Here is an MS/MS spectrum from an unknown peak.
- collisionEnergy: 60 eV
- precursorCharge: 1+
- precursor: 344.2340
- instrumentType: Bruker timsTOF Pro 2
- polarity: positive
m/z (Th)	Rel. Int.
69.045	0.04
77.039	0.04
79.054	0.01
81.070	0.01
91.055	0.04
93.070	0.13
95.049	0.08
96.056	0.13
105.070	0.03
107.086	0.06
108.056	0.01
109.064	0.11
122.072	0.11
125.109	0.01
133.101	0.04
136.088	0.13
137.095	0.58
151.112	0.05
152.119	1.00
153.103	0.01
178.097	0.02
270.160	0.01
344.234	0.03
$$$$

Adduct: [M+H]+
Formula: C20H29N3O2
Groups: amide; alcohol; pyrimidine
Smiles: C1C2CC3CC(O)(C2)CC1(CC(=O)Nc1cnc(C(C)(C)C)nc1)C3
